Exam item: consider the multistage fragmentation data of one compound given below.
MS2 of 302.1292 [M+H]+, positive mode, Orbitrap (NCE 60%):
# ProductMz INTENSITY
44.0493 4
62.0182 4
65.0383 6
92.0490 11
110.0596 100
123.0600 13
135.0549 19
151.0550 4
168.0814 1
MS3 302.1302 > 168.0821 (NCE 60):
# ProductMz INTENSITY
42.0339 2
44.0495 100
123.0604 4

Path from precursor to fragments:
C16H17FN3O2+ -(C7H6N2O)-> C9H11FNO+
FORMULA	C16H16FN3O2
SMILES	O=C(NCc1ccccn1)N1CCOc2cccc(F)c2C1
